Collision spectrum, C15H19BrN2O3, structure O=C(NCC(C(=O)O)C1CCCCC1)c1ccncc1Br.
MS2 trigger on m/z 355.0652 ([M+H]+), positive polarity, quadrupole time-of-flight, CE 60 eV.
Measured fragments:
mass         Height       Annotation
78.0342      7            C5H4N+
79.0424      9            C5H5N+
156.9528     100          C5H4BrN+
183.9395     2            C6H3BrNO+
184.9472     12           C6H4BrNO+
184.9708     6            C6H6BrN2+
212.9665     15           C7H6BrN2O+
CCS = 180.6
